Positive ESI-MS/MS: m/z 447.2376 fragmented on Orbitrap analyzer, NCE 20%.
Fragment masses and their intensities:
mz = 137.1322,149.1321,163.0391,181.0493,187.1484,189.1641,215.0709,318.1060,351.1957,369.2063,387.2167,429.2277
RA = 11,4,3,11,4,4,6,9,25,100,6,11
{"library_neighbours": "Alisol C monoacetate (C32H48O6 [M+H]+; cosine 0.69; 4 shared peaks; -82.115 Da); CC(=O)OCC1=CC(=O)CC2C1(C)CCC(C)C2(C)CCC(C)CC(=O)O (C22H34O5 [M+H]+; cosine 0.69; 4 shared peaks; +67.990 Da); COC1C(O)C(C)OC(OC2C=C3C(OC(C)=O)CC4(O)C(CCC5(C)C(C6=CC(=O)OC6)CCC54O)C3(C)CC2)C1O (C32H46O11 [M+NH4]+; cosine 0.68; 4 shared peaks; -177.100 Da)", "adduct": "[M+H]+", "formula": "C25H34O7", "precursor_ion": "C25H35O7+", "fragments": "429.2277 C25H33O6+; 369.2063 C23H29O4+; 351.1957 C23H27O3+; 181.0493 C9H9O4+; 137.1322 C10H17+", "class": "Organoheterocyclic compounds > Benzofurans", "smiles": "CC(=O)OC1C(O)CC2(C)C(CCC(C)C23Cc2c(O)cc(CO)c(C=O)c2O3)C1(C)C", "reported_from": "Stachybotrys chartarum"}
